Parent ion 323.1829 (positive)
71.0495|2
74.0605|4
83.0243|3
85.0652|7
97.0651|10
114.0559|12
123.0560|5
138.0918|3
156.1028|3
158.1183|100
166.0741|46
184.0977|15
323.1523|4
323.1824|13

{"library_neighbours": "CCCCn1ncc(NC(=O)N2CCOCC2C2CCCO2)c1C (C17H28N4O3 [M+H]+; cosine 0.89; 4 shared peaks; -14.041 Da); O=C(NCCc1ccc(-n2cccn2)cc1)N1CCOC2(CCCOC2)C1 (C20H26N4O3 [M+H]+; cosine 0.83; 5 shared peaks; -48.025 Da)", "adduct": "[M+H]+", "formula": "C14H22N6O3", "rdbe": "7", "smiles": "O=C(NCc1nnnn1C1CC1)N1CCOC(C2CCCO2)C1", "name": "N-[(1-cyclopropyl-1H-1,2,3,4-tetrazol-5-yl)methyl]-2-(oxolan-2-yl)morpholine-4-carboxamide", "instrument": "Bruker timsTOF Pro 2", "collision_energy": "20/40/60 eV combined", "ccs": "169.8"}
